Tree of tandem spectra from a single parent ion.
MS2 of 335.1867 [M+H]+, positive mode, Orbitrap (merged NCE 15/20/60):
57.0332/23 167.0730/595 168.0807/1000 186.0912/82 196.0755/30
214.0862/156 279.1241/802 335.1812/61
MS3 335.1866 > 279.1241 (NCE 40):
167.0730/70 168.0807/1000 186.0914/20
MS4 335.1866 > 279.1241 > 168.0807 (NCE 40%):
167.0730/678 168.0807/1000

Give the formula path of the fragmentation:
C20H23N4O+ -(C4H8)-> C16H15N4O+ -(C4H5N3O)-> C12H10N+
Anyone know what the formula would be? C20H22N4O. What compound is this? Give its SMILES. c1c(C2CC2)c(C(=O)Nc2ccnn2C(C)(C)C)nc2ccccc12.
